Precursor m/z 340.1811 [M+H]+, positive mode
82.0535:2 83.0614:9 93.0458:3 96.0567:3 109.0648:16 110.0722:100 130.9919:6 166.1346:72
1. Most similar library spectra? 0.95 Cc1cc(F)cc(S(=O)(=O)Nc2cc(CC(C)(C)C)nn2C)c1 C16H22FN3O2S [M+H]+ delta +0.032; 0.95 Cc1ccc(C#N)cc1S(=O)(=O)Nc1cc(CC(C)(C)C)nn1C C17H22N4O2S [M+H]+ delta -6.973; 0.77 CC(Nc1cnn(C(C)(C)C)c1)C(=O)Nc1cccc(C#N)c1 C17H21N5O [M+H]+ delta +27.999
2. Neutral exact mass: 339.1729
3. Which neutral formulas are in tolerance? C14H30ClN3O2S (-2.7 ppm), C15H25N5O2S (+2.7 ppm), C12H24ClF2N7 (-3.4 ppm), C13H24F3N5S (+9.9 ppm); 33 CHNOPSFCl formulas within 10 ppm
4. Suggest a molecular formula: C15H25N5O2S
5. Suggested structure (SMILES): CC(C)n1cc(S(=O)(=O)Nc2cc(CC(C)(C)C)nn2C)cn1
6. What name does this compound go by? N-[3-(2,2-dimethylpropyl)-1-methyl-1H-pyrazol-5-yl]-1-(propan-2-yl)-1H-pyrazole-4-sulfonamide
7. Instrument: Bruker timsTOF Pro 2
8. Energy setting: 60 eV
9. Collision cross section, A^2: 186.6
